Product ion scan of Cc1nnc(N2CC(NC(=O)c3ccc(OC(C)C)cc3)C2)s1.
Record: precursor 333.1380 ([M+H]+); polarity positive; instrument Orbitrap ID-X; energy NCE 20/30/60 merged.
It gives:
- 121.0282	100
- 333.1381	63
- 163.0754	52
- 154.0432	10
- 111.0437	4
- 176.0706	3
- 54.0336	3
- 120.0441	3
- 146.0597	3
- 65.0383	3
- 86.0055	2
- 171.0699	2
- 128.0274	2
